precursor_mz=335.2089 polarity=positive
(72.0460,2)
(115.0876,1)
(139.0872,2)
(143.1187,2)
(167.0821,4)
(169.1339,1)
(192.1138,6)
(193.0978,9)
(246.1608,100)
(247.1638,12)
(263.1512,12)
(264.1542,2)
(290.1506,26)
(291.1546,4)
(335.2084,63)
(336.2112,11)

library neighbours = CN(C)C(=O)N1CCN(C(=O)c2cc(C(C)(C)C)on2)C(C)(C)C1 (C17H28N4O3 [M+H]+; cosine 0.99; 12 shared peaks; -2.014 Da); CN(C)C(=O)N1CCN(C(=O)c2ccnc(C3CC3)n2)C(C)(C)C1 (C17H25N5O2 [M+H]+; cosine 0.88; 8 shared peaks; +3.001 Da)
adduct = [M+H]+
formula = C17H26N4O3
fragments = 290.1506 C15H20N3O3+, 263.1512 C13H19N4O2+, 246.1608 C14H20N3O+, 193.0978 C10H13N2O2+, 192.1138 C10H14N3O+, 167.0821 C8H11N2O2+
neutral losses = C2H7N (dimethylamine or ethylamine) to 290.1506
smiles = CN(C)C(=O)N1CCN(C(=O)c2noc3c2CCCC3)C(C)(C)C1
instrument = Bruker timsTOF Pro 2
collision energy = 20 eV
ccs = 178.2
